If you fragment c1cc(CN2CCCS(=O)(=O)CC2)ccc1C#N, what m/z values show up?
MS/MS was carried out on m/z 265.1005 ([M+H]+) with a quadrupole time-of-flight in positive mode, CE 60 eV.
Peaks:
89.039	100	C7H5+
116.050	83	C8H6N+
90.038	12	C3H8NS+
